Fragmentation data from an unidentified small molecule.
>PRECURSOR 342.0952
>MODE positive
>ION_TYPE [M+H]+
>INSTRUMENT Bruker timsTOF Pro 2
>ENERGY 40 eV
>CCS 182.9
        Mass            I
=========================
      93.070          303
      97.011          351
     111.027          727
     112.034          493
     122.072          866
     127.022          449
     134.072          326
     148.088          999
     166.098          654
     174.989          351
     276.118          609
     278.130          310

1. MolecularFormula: C14H19N3O3S2
2. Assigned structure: Cc1cc(S(=O)(=O)Nc2cc(C3CCOCC3)[nH]n2)sc1C
